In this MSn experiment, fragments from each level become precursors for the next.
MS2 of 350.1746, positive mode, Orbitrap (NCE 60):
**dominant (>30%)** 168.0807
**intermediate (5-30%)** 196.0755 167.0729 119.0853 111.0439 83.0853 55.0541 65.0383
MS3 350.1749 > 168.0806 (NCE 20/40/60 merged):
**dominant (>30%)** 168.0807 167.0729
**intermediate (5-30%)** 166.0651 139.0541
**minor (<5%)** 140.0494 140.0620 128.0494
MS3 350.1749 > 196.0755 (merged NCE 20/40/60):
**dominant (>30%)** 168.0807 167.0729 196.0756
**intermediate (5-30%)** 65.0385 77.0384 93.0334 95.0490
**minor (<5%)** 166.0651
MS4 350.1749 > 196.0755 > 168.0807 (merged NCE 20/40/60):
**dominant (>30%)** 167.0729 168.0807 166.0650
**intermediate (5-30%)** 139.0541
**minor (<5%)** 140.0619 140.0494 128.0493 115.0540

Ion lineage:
C22H24NO3+ -(C10H14O3)-> C12H10N+
C22H24NO3+ -(C9H14O2)-> C13H10NO+ -(CO)-> C12H10N+
ADDUCT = [M+H]+
FORMULA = C22H23NO3
SMILES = c1cccc(N(C(=O)C23CCC(C)(C(=O)O2)C3(C)C)c2ccccc2)c1
